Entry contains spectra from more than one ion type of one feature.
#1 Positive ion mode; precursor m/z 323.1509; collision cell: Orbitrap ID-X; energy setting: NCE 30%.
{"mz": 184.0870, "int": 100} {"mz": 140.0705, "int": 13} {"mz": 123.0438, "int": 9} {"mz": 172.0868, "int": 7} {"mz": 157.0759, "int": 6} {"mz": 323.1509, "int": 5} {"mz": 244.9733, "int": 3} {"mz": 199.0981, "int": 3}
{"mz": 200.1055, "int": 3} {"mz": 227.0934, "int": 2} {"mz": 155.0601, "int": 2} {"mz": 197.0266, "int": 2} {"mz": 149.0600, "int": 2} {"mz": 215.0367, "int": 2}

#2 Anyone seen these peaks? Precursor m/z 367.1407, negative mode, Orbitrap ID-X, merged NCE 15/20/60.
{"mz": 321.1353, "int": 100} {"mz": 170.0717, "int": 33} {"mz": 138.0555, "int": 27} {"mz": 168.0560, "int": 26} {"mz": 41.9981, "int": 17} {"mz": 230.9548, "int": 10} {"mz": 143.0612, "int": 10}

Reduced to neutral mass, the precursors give 322.1436 from 323.1509 as [M+H]+; 322.1425 from 367.1407 as [M+HCOO]-.
FORMULA: C18H18N4O2
FRAGMENTS: from the [M+HCOO]- precursor, 321.1353 C18H17N4O2-, 170.0717 C10H8N3-, 168.0560 C10H6N3-, 138.0555 C7H8NO2-, 41.9981 CNO-
SMILES: Cc1cc(C(=O)N2CCc3[nH]cnc3C2c2cccnc2)oc1C
